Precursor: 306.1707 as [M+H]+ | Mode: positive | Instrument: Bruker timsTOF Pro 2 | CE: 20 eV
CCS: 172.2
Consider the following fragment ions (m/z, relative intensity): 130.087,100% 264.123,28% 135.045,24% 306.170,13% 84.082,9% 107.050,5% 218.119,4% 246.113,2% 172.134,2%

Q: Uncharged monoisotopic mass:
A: 305.1627
Q: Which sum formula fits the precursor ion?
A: C17H24NO4+
Q: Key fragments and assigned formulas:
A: 264.123 C14H18NO4+, 135.045 C8H7O2+, 130.087 C6H12NO2+
Q: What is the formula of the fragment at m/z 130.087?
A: C6H12NO2+
Q: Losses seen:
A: C3H6 (propene) to 264.123
Q: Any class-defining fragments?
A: 84.082 = tetrahydropyridinium (piperidine type)
Q: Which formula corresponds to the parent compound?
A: C17H23NO4
Q: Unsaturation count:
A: 7
Q: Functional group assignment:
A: carboxylic acid, amide, benzene ring, piperidine
Q: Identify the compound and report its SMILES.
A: CC(C)Oc1ccccc1CC(=O)N1CCCCC1C(=O)O
